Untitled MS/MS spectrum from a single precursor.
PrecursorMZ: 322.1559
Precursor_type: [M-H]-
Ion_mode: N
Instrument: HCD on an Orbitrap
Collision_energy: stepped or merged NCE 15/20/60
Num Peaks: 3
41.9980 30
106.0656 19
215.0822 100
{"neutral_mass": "323.1634", "precursor_ion": "C19H20N3O2-", "fragments": "215.0822 C12H11N2O2-, 106.0656 C7H8N-, 41.9980 CNO-", "diagnostic_ions": "41.9980 = cyanate", "formula": "C19H21N3O2", "rdbe": "11", "groups": "alcohol, urea, benzene ring, indole", "smiles": "Cc1ccccc1NC(=O)NCC(O)c1ccc2c(ccn2C)c1"}
